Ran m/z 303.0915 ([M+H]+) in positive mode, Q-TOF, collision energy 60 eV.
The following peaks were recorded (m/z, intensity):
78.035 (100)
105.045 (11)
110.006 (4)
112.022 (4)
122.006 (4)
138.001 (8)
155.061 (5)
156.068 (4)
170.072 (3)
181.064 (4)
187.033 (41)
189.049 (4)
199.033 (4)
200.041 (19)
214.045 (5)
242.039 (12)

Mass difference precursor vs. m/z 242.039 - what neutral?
C2H7NO
Composition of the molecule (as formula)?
C14H14N4O2S
Structure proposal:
O=C(NCCO)Nc1c(-c2cccs2)nc2ccccn12
